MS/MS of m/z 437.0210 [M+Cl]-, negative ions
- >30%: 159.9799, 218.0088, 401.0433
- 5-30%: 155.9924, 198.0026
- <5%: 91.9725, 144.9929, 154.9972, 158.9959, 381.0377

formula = C16H16F2N2O4S2
neutral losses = ClH (hydrogen chloride) to 401.0433
class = Benzenesulfonamides
groups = amide; sulfonamide; thioether; benzene ring; aryl fluoride
smiles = NC(=O)COc1c(F)cc(SCCNS(=O)(=O)c2ccccc2)cc1F
name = PEPA
instrument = Orbitrap ID-X, MSn scans merged into one pseudo-MS2
collision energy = NCE 15/20/40/60 merged
